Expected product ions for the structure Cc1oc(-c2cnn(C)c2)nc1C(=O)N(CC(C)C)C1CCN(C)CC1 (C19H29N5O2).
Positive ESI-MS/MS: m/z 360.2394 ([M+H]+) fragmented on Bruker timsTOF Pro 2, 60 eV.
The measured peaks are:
mz: [98.098,120.057,70.066,148.051,96.081,162.067,83.074,93.046]
height: [100,35,17,12,7,5,5,4]
ann: ["C6H12N+","C6H6N3+","C4H8N+","C7H6N3O+","C6H10N+","C8H8N3O+","C5H9N+",null]
Ion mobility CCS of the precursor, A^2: 193.5
